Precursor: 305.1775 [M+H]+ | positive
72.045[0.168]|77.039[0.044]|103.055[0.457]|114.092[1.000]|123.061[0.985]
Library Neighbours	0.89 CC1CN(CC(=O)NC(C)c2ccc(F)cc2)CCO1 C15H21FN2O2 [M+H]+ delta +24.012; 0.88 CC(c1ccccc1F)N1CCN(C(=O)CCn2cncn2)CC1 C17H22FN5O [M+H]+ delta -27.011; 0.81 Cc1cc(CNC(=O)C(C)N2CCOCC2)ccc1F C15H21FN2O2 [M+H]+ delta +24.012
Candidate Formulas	C16H21FN4O (+0.9 ppm), C15H25FO5 (+5.3 ppm), C11H24N6O2S (+6.8 ppm), C16H26F2OS (+9.8 ppm); 18 CHNOPSFCl formulas within 10 ppm
Formula	C16H21FN4O
Fragments	123.061 C8H8F+; 114.092 C6H12NO+; 77.039 C6H5+; 72.045 C3H6NO+
Diagnostic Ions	77.039 = phenyl
Rdbe	8
Smiles	c1cc(F)ccc1C(C)N(CC)C(=O)CCCn1cncn1
Instrument	Bruker timsTOF Pro 2
Collision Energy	40 eV
Ccs	170.5
